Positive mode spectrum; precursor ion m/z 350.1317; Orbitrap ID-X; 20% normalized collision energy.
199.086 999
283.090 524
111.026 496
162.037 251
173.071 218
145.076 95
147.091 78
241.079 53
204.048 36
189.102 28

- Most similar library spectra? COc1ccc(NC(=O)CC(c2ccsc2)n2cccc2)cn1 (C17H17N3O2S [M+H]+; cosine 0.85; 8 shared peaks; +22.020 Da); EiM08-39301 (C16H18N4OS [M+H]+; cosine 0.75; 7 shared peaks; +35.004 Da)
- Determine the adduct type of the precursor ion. [M+H]+
- What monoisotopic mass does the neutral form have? 349.1249
- Possible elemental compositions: C20H19N3OS (-1.3 ppm), C13H16FN9S (+3.1 ppm), C21H20NO2P (+3.6 ppm), C9H21F2N5O5S (+3.7 ppm), C13H21F5NO2P (+4.1 ppm); 36 CHNOPSFCl formulas within 5 ppm
- Which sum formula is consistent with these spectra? C20H19N3OS
- Annotate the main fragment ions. 283.090 C16H15N2OS+, 199.086 C12H11N2O+, 173.071 C10H9N2O+, 162.037 C9H8NS+, 111.026 C6H7S+
- Which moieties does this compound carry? amide; benzene ring; indole; thiophene
- Resolved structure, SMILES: Cn1ccc2cc(NC(=O)CC(c3ccsc3)n3cccc3)ccc21
